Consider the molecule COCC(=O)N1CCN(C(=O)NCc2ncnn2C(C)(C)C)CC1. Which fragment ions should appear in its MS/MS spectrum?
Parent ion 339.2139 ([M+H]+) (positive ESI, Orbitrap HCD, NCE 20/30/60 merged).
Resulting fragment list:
strong (>30%): 125.0458 159.1128
medium (5-30%): 45.0333 56.0493 82.0397 99.0914 100.0503 116.0705 125.0708 181.1085 283.1517
weak (<5%): 70.0648 85.0757 87.0915 339.2136
